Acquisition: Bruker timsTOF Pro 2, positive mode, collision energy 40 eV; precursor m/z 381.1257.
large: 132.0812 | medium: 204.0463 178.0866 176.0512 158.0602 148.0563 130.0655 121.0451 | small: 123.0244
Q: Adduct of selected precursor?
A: [M+H]+
Q: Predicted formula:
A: C21H17FN2O4
Q: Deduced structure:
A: O=C(O)C1Cc2ccccc2CN1C(=O)Cc1coc(-c2ccc(F)cc2)n1
